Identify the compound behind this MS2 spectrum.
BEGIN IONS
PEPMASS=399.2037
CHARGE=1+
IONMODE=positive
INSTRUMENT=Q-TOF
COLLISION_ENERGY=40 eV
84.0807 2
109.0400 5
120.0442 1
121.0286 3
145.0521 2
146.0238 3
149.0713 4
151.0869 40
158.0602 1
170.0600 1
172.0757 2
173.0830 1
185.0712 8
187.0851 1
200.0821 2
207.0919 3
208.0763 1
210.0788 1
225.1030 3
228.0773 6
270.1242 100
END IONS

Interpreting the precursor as [M+H]+ gives M = 399.2037 - 1.0073, i.e. 398.1964 Da.
Neutral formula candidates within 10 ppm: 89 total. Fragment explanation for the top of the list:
C14H26N10O2S +0.8 ppm, 93%
C21H26N4O4 +2.6 ppm, 100%
C19H28F2N4OS +3.1 ppm, 96%
C19H23FN8O -3.7 ppm, 100%
C21H26F4N2O -4.3 ppm, 94%
Tied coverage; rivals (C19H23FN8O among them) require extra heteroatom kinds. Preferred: C21H26N4O4, +2.6 ppm, RDBE 11.
Fragment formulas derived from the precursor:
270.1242 C15H16N3O2+, loss of C6H11NO2
228.0773 C12H10N3O2+, loss of C9H17NO2
185.0712 C11H9N2O+, loss of C10H18N2O3
151.0869 C8H11N2O+, loss of C13H16N2O3
149.0713 C8H9N2O+, loss of C13H18N2O3
109.0400 C5H5N2O+, loss of C16H22N2O3
Q: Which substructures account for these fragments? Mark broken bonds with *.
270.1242 *C(=O)c1cccc(NC(=O)c2cn(C(C)C)nc2C)c1
228.0773 *C(=O)c1cccc(NC(=O)c2cn(*)nc2C)c1
151.0869 *C(=O)c1cn(C(C)C)nc1C
149.0713 *C(=O)c1cn(C(C)C)nc1C
This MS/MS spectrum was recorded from Cc1nn(C(C)C)cc1C(=O)Nc1cccc(C(=O)N2CCCCC2C(=O)O)c1, which has the formula C21H26N4O4.
